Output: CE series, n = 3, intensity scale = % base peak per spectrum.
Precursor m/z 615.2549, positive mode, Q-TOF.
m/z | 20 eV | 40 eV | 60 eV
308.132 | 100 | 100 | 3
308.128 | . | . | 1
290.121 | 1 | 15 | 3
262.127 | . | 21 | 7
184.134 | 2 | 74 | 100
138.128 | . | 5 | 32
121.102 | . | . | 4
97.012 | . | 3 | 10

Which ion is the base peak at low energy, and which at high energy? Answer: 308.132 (C16H22NO3S+) and 184.134 (C10H18NO2+), respectively.
Adduct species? [2M+H]+. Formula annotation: C16H21NO3S. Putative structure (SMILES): O=C(O)C1CCC2CCCCC2N1C(=O)Cc1ccsc1.
